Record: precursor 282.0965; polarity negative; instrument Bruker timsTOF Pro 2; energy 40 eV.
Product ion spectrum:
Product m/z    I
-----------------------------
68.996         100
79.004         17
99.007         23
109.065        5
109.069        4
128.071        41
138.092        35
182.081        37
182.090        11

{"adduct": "[M-H]-", "neutral_mass": "283.1031", "formula": "C11H16F3NO4", "rdbe": "3", "smiles": "O=C(O)C1CCN(C(=O)CCOCC(F)(F)F)CC1"}
